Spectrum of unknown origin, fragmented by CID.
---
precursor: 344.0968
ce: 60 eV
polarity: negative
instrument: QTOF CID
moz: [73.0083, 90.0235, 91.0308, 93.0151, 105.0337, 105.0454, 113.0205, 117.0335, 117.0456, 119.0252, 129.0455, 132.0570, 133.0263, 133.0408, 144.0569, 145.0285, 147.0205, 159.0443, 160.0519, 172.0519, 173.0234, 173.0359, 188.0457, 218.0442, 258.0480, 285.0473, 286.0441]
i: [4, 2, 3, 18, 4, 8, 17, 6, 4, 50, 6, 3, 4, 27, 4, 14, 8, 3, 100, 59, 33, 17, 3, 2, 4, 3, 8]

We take [M-H]-, so the intact neutral weighs 344.0968 + 1.0073 = 345.1041 Da.
Accurate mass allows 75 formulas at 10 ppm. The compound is C16H13F2N5O2 (+1.0 ppm, 12 rings plus double bonds).
Annotated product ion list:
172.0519 C9H6N3O-, loss of C7H6F2N2O
160.0519 C8H6N3O-, loss of C8H6F2N2O
113.0205 C6H3F2-, loss of C10H9N5O2
105.0337 C7H5O-, loss of C9H7F2N5O
93.0151 C6H2F-, loss of C10H10FN5O2
Identified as COc1ccc(NC(=O)c2ccc(F)c(F)c2)cc1-n1nnnc1C (molecular formula C16H13F2N5O2).
Closely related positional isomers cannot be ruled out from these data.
